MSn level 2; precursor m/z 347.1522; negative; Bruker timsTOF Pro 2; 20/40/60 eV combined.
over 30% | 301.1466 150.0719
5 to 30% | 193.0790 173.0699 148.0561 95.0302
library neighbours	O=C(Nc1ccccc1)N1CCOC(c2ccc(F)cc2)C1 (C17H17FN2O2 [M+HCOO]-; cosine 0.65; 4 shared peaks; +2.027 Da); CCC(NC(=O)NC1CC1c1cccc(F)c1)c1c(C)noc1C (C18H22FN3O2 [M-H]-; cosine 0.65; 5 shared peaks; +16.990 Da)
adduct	[M+HCOO]-
formula	C16H19FN4O
neutral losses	CH2O2 (formic acid from the adduct) to 301.1466
rdbe	9
smiles	Cn1nccc1CCNC(=O)NC1CC1c1cccc(F)c1
